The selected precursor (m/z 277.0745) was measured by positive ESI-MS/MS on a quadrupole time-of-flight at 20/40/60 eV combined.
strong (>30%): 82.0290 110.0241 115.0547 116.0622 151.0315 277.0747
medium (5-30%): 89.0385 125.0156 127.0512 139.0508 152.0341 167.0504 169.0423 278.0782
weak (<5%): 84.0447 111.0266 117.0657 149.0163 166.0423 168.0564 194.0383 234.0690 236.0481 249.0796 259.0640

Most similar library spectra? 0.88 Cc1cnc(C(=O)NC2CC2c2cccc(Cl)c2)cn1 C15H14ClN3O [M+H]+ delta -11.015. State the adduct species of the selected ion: [M+H]+. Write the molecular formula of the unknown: C14H13ClN2O2. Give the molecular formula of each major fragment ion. 151.0315 C9H8Cl+, 139.0508 C6H7N2O2+, 127.0512 C5H7N2O2+, 125.0156 C7H6Cl+, 116.0622 C9H8+, 115.0547 C9H7+, 110.0241 C5H4NO2+, 82.0290 C4H4NO+. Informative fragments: 125.0156 = chlorobenzyl. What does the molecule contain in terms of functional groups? amide, benzene ring, aryl chloride. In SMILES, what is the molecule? Cc1cc(C(=O)NC2CC2c2cccc(Cl)c2)on1. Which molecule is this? N-[2-(3-chlorophenyl)cyclopropyl]-3-methyl-1,2-oxazole-5-carboxamide.
